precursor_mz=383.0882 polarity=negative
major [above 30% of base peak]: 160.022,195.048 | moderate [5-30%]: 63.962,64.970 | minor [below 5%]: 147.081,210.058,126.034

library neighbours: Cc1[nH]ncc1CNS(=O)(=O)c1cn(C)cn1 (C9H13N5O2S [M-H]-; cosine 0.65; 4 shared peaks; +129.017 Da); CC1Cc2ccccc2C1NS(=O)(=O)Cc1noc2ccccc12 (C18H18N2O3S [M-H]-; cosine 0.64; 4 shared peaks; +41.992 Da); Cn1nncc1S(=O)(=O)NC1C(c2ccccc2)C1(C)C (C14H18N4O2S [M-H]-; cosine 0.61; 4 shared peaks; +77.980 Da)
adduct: [M-H]-
candidate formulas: C19H16N2O7 (-0.7 ppm), C15H21ClN6S2 (-0.7 ppm), C11H20N4O9S (+1.0 ppm), C17H16ClF3N4O (-2.6 ppm), C20H20N2O2S2 (-3.0 ppm); 90 CHNOPSFCl formulas within 5 ppm
formula: C20H20N2O2S2
smiles: O=S(=O)(NCc1cccnc1-c1cccs1)c1ccc2c(c1)CCCC2
instrument: Orbitrap ID-X
collision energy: 60% (normalized)
